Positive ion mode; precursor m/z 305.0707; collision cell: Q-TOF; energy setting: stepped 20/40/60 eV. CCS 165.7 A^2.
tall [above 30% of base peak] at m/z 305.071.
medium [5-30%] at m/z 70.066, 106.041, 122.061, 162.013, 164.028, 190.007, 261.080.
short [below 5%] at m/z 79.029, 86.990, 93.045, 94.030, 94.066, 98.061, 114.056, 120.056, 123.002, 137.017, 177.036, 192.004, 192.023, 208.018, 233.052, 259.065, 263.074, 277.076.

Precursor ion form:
[M+H]+
Neutral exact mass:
304.0630
Best-matching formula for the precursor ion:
C13H13N4O3S+
Provide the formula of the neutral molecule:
C13H12N4O3S
What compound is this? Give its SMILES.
O=C(O)C1CCCN1C(=O)c1cnc(-c2ncccn2)s1
